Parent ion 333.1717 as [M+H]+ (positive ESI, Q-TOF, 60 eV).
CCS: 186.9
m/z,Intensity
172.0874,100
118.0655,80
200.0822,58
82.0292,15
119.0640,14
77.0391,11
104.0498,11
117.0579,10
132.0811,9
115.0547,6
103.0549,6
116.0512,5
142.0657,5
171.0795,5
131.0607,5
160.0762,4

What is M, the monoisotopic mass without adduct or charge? 332.1637. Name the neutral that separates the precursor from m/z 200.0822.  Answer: C9H11N. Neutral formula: C20H20N4O. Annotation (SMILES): CC1Cc2ccccc2N1C(=O)Cc1nnc(-c2ccccc2)n1C.
